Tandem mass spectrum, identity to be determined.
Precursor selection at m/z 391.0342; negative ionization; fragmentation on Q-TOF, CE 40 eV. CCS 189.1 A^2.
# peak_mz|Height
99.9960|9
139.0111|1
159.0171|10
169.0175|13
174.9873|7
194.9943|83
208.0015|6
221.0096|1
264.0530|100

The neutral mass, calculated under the [M-H]- assumption, is 391.0342 + 1.0073 = 392.0415 Da.
Formula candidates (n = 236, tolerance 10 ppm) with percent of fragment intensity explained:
C12H10F2N4O9 -0.3 ppm, 100%
C13H10Cl2N10O -0.3 ppm, 100%
C13H18Cl2N6S2 +0.9 ppm, 100%
C15H13Cl2F3N4O -1.0 ppm, 100%
The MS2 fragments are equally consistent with C15H13Cl2F3N4O and with C12H10F2N4O9; C15H13Cl2F3N4O is the formula (-1.0 ppm, RDBE 9).
Peak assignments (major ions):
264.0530 C10H10ClF3N3-, loss of C5H2ClNO
194.9943 C6H3ClF3N2-, loss of C9H9ClN2O
174.9873 C6H2ClF2N2-, loss of C9H10ClFN2O
169.0175 C7H6ClN2O-, loss of C8H6ClF3N2
159.0171 C6H2F3N2-, loss of C9H10Cl2N2O
99.9960 C4H3ClN-, loss of C11H9ClF3N3O
Fragment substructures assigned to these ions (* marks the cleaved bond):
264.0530 *N1CCN(c2ncc(C(F)(F)F)cc2Cl)CC1
194.9943 *N(*)c1ncc(C(F)(F)F)cc1Cl
99.9960 *c1cc(Cl)c[nH]1
The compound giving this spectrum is 1-(4-chloro-1H-pyrrole-2-carbonyl)-4-[3-chloro-5-(trifluoromethyl)pyridin-2-yl]piperazine, C15H13Cl2F3N4O, SMILES c1[nH]c(C(=O)N2CCN(c3ncc(C(F)(F)F)cc3Cl)CC2)cc1Cl.
